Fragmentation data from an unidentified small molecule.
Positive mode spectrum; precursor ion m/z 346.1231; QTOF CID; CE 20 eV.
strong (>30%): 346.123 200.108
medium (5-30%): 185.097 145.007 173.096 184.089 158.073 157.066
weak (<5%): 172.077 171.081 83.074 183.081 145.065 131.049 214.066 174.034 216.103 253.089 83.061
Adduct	[M+H]+
Fragments	200.108 C13H14NO+; 185.097 C13H13O+; 145.007 C4H5N2O2S+
Formula	C17H19N3O3S
Rdbe	10
Groups	sulfonamide, benzene ring, piperidine, pyrazole
Smiles	Cn1cc(S(=O)(=O)N2CCCC3(C=Cc4ccccc4O3)C2)cn1
Name	1'-[(1-methyl-1H-pyrazol-4-yl)sulfonyl]spiro[chromene-2,3'-piperidine]
